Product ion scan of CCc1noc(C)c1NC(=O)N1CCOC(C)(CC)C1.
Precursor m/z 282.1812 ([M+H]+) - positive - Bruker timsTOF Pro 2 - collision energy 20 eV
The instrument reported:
87.081 7 <C5H11O+>; 100.040 10 <C4H6NO2+>; 128.108 16 <C7H14NO+>; 130.123 100 <C7H16NO+>; 153.067 16 <C7H9N2O2+>; 156.103 72 <C8H14NO2+>; 214.119 9 <C9H16N3O3+>; 282.182 74 <C14H24N3O3+>
Collision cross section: 168.4
